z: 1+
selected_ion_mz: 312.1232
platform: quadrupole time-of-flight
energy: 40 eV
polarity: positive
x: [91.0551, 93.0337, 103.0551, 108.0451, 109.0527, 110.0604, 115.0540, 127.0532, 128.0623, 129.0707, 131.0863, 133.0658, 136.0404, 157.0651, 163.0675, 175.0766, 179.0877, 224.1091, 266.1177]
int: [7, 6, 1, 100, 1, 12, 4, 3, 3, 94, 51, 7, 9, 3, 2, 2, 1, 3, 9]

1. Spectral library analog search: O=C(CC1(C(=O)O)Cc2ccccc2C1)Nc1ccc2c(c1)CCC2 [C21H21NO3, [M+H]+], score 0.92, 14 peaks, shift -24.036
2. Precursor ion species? [M+H]+
3. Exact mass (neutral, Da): 311.1158
4. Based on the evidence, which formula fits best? C18H17NO4
5. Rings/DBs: 11
6. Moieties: carboxylic acid, amide, phenol, benzene ring
7. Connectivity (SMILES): O=C(CC1(C(=O)O)Cc2ccccc2C1)Nc1ccc(O)cc1
